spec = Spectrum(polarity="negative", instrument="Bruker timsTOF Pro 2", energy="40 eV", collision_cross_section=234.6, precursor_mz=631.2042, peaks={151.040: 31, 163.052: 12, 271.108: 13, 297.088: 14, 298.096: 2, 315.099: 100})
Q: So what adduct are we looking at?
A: [2M-H]-
Q: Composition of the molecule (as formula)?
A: C16H16N2O5
Q: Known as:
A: 6-[(3-methyl-2-oxo-2,3-dihydro-1,3-benzoxazol-6-yl)carbamoyl]cyclohex-3-ene-1-carboxylic acid
Q: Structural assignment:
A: Cn1c(=O)oc2cc(NC(=O)C3CC=CCC3C(=O)O)ccc21
